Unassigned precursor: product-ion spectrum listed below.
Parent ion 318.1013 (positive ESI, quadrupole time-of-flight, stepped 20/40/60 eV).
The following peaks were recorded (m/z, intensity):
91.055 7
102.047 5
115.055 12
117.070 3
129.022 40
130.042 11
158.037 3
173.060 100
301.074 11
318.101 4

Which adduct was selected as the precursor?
[M+H]+
Anyone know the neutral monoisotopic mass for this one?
317.0931
From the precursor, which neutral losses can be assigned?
H3N (ammonia) to 301.074
Characteristic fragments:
91.055 = benzyl/tropylium
Molecular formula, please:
C16H16ClN3O2
Suggested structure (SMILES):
CCc1ccc2occ(C(=O)NCc3nn(C)cc3Cl)c2c1
Exam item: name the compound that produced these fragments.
N-[(4-chloro-1-methyl-1H-pyrazol-3-yl)methyl]-5-ethyl-1-benzofuran-3-carboxamide
